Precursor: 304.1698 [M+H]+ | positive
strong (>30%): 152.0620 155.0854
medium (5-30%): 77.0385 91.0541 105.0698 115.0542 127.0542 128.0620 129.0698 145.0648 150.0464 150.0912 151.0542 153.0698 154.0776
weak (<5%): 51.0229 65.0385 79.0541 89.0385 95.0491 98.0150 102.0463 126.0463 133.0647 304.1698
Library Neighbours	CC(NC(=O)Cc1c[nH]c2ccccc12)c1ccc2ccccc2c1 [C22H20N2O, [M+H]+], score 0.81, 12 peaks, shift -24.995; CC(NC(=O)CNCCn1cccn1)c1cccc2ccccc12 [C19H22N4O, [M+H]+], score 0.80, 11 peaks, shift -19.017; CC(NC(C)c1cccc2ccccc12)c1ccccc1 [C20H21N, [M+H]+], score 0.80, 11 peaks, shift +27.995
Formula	C21H21NO
Smiles	CC(NC(=O)CCc1ccccc1)c1ccc2ccccc2c1
Instrument	Orbitrap ID-X, MSn scans merged into one pseudo-MS2
Collision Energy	merged NCE 15/20/40/60
